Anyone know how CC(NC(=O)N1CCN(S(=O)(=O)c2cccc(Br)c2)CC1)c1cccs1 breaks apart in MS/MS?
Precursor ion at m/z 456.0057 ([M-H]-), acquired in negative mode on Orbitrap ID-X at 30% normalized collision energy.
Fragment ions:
78.9183; 65 / 233.9219; 49 / 269.0587; 32 / 302.9795; 1000 / 305.0628; 75
